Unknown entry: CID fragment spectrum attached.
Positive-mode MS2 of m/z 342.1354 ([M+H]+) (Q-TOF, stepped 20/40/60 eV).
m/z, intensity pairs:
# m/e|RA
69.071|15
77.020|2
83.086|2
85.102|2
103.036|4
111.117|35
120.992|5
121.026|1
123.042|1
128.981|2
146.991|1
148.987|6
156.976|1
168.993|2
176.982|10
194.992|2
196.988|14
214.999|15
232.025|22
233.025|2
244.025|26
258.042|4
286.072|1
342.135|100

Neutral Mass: 341.1272
Precursor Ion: C14H23F3NO3S+
Fragments: 244.025 C7H9F3NO3S+; 232.025 C6H9F3NO3S+; 214.999 C6H6F3O3S+; 196.988 C6H4F3O2S+; 176.982 C6H3F2O2S+; 148.987 C5H3F2OS+; 111.117 C8H15+; 69.071 C5H9+
Formula: C14H22F3NO3S
Rdbe: 3
Groups: amide, trifluoromethyl
Smiles: CC1(C)C(CNC(=O)C2CS(=O)(=O)CC2C(F)(F)F)C1(C)C
